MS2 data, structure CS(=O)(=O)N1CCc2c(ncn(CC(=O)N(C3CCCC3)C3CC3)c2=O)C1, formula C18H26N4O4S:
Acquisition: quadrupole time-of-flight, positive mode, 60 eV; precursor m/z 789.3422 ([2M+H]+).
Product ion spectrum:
[126.1283,0.20] = C8H16N+; [190.0624,0.10] = C9H8N3O2+; [242.0593,0.05] = C9H12N3O3S+; [270.0546,1.00] = C10H12N3O4S+
Collision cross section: 271.4
